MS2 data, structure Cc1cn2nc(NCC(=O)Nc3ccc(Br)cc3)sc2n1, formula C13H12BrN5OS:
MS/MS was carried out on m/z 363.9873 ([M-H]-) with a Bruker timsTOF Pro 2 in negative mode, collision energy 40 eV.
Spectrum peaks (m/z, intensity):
169.9608 100
251.9780 47
78.9206 28
113.0181 17
194.9560 7
194.9590 2
CCS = 179.6
